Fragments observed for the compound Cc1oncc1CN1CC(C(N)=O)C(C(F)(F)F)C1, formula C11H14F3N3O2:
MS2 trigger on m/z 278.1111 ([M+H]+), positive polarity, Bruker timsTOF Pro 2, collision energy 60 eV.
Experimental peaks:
mz,intensity,formula
166.0449,120,
138.0531,466,C5H7F3N+
137.0181,155,
109.0261,315,C4H4F3+
106.0326,84,
98.0401,241,
96.0453,82,
91.0352,135,C4H5F2+
89.0199,295,C4H3F2+
69.0597,89,
68.0496,999,C4H6N+
CCS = 155.8
